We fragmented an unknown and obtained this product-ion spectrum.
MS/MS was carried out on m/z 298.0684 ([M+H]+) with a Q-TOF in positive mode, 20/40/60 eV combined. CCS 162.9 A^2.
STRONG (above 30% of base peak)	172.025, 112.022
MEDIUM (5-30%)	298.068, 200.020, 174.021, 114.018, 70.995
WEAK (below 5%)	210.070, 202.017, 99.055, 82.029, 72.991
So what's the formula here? C12H15N3O2S2. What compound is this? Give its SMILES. Cc1cc(NC(=O)C(C)SCc2csc(C)n2)on1.
